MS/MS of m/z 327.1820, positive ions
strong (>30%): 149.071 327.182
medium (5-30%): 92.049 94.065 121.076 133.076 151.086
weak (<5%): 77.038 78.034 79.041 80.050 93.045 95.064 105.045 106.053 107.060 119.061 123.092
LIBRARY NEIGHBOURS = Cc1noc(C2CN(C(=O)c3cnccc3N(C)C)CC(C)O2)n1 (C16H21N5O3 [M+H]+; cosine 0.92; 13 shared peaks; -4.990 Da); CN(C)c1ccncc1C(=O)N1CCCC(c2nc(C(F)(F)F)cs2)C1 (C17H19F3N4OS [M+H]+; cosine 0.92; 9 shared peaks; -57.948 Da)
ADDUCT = [M+H]+
CANDIDATE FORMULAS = C18H22N4O2 (+1.4 ppm), C14H27FO7 (+2.0 ppm), C13H20F2N8 (-9.7 ppm); 34 CHNOPSFCl formulas within 10 ppm
FORMULA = C18H22N4O2
FRAGMENTS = 151.086 C8H11N2O+, 149.071 C8H9N2O+, 133.076 C8H9N2+, 121.076 C7H9N2+, 107.060 C6H7N2+, 94.065 C6H8N+, 92.049 C6H6N+, 78.034 C5H4N+
RDBE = 10
SMILES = C1CC(OCc2ccncc2)CN1C(=O)c1cnccc1N(C)C
INSTRUMENT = Bruker timsTOF Pro 2
COLLISION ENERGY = stepped 20/40/60 eV
CCS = 173.2
